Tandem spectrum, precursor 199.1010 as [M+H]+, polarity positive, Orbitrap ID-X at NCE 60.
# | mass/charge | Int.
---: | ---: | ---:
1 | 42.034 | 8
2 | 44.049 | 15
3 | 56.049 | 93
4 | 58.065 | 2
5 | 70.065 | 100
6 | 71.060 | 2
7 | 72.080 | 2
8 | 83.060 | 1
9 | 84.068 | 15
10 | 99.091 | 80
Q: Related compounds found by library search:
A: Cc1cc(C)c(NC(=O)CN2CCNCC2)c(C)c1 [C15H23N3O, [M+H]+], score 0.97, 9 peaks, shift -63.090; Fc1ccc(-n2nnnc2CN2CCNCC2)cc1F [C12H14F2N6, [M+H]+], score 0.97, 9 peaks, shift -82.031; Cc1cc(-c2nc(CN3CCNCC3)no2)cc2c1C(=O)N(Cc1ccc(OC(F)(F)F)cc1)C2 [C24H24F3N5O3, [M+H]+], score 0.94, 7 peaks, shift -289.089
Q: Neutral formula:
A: C8H14N4S
Q: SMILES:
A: Cc1nnc(CN2CCNCC2)s1
Q: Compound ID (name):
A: 1-[(5-METHYL-1,3,4-THIADIAZOL-2-YL)METHYL]PIPERAZINE
